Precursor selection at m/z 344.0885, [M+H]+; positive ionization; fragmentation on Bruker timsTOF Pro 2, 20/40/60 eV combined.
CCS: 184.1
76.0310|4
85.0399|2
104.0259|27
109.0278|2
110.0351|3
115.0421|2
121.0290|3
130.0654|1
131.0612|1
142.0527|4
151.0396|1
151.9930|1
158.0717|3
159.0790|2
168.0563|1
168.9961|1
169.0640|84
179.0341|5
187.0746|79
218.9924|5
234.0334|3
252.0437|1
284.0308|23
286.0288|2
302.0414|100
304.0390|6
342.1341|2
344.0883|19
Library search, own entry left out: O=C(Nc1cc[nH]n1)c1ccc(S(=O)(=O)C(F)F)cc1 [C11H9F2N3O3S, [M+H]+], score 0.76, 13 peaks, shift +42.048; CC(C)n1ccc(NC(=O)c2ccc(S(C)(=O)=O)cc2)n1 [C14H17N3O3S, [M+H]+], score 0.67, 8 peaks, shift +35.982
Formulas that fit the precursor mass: C12H20F2NO4PS (-1.9 ppm), C12H9F4N7O (+2.2 ppm), C14H15F2N3O3S (+2.9 ppm), C13H17ClF3NO4 (+4.1 ppm); 89 CHNOPSFCl formulas within 10 ppm
Molecular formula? C14H15F2N3O3S
Annotated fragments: 302.0414 C11H10F2N3O3S+; 284.0308 C11H8F2N3O2S+; 234.0334 C10H8N3O2S+; 218.9924 C8H5F2O3S+; 110.0351 C4H4N3O+
Which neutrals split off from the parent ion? C3H6 (propene) to 302.0414
Report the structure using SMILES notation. CC(C)n1nccc1NC(=O)c1ccc(S(=O)(=O)C(F)F)cc1
Chemical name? 4-difluoromethanesulfonyl-N-[1-(propan-2-yl)-1H-pyrazol-5-yl]benzamide
